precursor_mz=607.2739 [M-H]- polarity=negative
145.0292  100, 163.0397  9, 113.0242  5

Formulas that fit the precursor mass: C20H46ClFN10O4S2 (-0.9 ppm), C34H42F2N4S2 (-1.2 ppm), C26H53ClO9S2 (-1.3 ppm), C31H44O12 (-3.5 ppm), C29H49ClO9S (+4.3 ppm); 271 CHNOPSFCl formulas within 5 ppm
Which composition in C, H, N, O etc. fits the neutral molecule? C31H44O12
Fragment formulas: 163.0397 C9H7O3-; 145.0292 C9H5O2-; 113.0242 C5H5O3-
Calculate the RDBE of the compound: 10
Q: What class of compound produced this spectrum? Terpene glycosides
Compound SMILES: CC(C)=CCCC(C)=CCOC1OC(CO)C(OC(=O)C=Cc2ccc(O)cc2)C(OC2OC(C)C(O)C(O)C2O)C1O
Name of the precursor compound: ligurobustoside C
Taxonomic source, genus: Ligustrum
Which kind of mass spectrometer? Orbitrap ID-X
Energy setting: 30% (normalized)
